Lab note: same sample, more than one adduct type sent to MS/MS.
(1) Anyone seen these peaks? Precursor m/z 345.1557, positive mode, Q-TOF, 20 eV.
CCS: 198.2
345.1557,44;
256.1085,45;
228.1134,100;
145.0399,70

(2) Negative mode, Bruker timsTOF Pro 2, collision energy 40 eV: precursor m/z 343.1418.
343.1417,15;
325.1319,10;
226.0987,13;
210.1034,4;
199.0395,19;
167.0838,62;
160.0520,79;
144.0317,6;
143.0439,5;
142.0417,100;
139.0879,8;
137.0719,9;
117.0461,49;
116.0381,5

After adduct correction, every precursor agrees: 344.1484 from 345.1557 as [M+H]+, 344.1491 from 343.1418 as [M-H]-.
Q: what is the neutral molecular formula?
C17H20N4O4
Peak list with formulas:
from the [M+H]+ precursor, 256.1085 C14H14N3O2+; 228.1134 C13H14N3O+; 145.0399 C8H5N2O+
Any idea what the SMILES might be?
COC(=O)CNC(=O)C1(NC(=O)c2ccc3[nH]ncc3c2)CCCC1
